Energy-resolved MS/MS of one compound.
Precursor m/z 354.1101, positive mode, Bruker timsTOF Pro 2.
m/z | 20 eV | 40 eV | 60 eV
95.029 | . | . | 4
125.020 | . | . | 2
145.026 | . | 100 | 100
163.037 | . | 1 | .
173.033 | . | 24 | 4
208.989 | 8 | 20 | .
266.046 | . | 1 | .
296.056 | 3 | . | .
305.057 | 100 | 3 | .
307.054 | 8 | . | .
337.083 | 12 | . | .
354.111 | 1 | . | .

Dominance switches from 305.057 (C12H12F3N2O2S+) to 145.026 (C7H4F3+) across the collision energy range.
Adduct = [M+NH4]+
Formula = C13H15F3N2O3S
Smiles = COCCN(CCC#N)S(=O)(=O)c1ccc(C(F)(F)F)cc1
